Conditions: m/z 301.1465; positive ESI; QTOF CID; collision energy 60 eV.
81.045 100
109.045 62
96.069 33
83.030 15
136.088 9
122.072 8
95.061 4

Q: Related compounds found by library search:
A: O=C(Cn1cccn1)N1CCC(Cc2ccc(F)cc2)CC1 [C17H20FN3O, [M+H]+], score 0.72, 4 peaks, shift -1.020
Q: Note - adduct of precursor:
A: [M+H]+
Q: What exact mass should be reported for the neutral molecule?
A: 300.1386
Q: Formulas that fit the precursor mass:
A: C16H17FN4O (+1.9 ppm), C17H26Cl2 (-6.4 ppm), C11H23F2N2O3P (-7.4 ppm), C13H27ClFO2P (-9.7 ppm); 33 CHNOPSFCl formulas within 10 ppm
Q: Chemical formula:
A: C16H17FN4O
Q: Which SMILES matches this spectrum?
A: C#CCN(Cc1ccc(F)cc1)C(=O)Nc1cc(C)nn1C
